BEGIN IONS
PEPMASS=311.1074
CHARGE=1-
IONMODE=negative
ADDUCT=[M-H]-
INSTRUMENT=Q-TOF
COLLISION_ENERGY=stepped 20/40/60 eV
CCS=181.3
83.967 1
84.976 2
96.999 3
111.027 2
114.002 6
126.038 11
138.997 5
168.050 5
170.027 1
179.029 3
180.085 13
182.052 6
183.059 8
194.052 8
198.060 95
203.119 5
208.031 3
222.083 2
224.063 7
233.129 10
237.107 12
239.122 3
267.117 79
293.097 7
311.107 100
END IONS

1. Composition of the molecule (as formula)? C14H20N2O4S
2. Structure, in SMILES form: CC(C)c1nc(C(=O)N(CC(=O)O)C2CCOCC2)cs1
